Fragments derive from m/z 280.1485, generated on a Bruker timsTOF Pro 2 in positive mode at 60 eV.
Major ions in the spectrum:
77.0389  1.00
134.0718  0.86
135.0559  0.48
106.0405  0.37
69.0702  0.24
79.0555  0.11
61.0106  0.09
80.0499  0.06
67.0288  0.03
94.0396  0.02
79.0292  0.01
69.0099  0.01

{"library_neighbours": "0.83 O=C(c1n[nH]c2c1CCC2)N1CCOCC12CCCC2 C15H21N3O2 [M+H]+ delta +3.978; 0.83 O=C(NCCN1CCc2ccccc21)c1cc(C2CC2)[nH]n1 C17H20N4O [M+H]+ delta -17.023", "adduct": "[M+H]+", "formula": "C14H21N3OS", "groups": "amide, thioether, pyrazole", "smiles": "O=C(NCCSC1CCCC1)c1cc(C2CC2)[nH]n1"}
